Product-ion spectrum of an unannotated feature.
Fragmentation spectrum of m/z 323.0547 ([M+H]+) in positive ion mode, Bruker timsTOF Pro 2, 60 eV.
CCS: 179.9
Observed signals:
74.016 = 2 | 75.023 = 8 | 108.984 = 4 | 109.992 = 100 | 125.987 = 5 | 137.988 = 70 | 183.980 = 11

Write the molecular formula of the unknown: C13H11ClN4O4. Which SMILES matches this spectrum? O=C(NCc1nnc(C2CC2)o1)c1cc(Cl)cc([N+](=O)[O-])c1. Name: 3-chloro-N-[(5-cyclopropyl-1,3,4-oxadiazol-2-yl)methyl]-5-nitrobenzamide.
